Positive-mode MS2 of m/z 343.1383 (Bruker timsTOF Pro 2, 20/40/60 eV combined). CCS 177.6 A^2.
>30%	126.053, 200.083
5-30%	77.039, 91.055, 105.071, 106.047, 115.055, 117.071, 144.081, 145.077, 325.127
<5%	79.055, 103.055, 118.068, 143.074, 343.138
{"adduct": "[M+H]+", "neutral_mass": "342.1304", "formula": "C15H17F3N4O2", "precursor_ion": "C15H18F3N4O2+", "neutral_losses": "H2O (water) to 325.127", "diagnostic_ions": "77.039 = phenyl", "groups": "amide; alcohol; benzene ring; trifluoromethyl", "smiles": "Cc1cc(C)cc(-n2ncc(C(=O)N(CCO)CC(F)(F)F)n2)c1"}
